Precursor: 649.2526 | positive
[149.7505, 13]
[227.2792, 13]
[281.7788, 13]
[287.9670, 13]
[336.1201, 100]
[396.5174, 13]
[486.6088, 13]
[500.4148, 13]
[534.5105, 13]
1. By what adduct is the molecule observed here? [2M+Na]+
2. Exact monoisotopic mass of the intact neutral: 313.1314
3. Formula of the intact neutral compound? C18H19NO4
4. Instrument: Bruker timsTOF Pro 2
5. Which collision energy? 60 eV
6. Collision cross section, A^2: 226.6
